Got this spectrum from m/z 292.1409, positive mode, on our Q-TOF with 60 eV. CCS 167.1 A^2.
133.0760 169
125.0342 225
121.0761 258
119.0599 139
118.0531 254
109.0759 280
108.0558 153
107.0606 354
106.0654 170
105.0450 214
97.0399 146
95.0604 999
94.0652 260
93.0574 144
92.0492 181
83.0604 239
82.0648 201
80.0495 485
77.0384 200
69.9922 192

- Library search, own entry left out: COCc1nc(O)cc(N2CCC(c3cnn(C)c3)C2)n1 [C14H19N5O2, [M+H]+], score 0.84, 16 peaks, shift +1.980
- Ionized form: [M+H]+
- Formulas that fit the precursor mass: C13H17N5O3 (+1.7 ppm), C10H18FN5O4 (-2.3 ppm), C13H25NO2S2 (+3.3 ppm); 17 CHNOPSFCl formulas within 10 ppm
- Give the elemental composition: C13H17N5O3
- Assign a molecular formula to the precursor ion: C13H18N5O3+
- Peak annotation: 107.0606 C6H7N2+; 95.0604 C5H7N2+; 80.0495 C5H6N+
- Please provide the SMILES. Cc1cc(NC(=O)NC2CCOC2c2cnn(C)c2)no1
